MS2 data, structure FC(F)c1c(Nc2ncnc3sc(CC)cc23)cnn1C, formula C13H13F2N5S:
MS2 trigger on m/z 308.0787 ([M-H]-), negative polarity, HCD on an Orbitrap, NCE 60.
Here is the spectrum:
m/z 92.0249 = 358 / 161.0173 = 252 / 175.0206 = 261 / 185.0046 = 864 / 200.0280 = 395 / 212.0157 = 335 / 220.0622 = 426 / 225.0233 = 651 / 226.0314 = 301 / 227.0388 = 652 / 252.0344 = 1000 / 253.0425 = 413
